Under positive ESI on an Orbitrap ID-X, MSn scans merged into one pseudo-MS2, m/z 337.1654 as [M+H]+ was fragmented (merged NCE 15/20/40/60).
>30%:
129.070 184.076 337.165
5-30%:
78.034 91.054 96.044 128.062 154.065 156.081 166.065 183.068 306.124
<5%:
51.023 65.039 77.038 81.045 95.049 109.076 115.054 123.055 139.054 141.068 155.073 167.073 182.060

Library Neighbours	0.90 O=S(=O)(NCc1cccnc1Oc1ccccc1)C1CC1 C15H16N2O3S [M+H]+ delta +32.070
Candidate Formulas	C19H20N4O2 (-1.5 ppm), C11H22ClFN8O (-2.3 ppm), C16H29FO2S2 (-3.5 ppm); 22 CHNOPSFCl formulas within 5 ppm
Formula	C19H20N4O2
Neutral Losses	CH5N (methylamine) to 306.124
Name	1-ETHYL-N-METHYL-N-[(2-PHENOXYPYRIDIN-3-YL)METHYL]-1H-PYRAZOLE-3-CARBOXAMIDE
Smiles	CCn1ccc(C(=O)N(C)Cc2cccnc2Oc2ccccc2)n1
